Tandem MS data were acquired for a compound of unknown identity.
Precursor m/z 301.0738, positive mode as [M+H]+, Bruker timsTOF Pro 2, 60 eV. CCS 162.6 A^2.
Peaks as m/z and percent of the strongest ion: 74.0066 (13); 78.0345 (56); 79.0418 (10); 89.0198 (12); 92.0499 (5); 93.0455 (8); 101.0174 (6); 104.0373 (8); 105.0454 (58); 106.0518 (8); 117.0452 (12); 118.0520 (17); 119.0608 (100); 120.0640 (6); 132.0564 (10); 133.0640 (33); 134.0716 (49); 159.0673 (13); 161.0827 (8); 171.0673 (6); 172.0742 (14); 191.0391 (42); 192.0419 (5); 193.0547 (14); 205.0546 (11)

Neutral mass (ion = [M+H]+): 301.0738 - 1.0073 = 300.0665 Da.
Accurate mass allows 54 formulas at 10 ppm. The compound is C12H11F3N4S (+2.9 ppm, 8 rings plus double bonds).
The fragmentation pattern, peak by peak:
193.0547 C8H9N4S+, loss of C4H3F3
191.0391 C8H7N4S+, loss of C4H5F3
159.0673 C8H7N4+, loss of C4H5F3S
89.0198 C4H3F2+, loss of C8H9FN4S
78.0345 C5H4N+, loss of C7H8F3N3S
Everything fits 3-{4-methyl-5-[(3,4,4-trifluorobut-3-en-1-yl)sulfanyl]-4H-1,2,4-triazol-3-yl}pyridine, C12H11F3N4S, SMILES c1(-c2nnc(SCCC(F)=C(F)F)n2C)cccnc1.
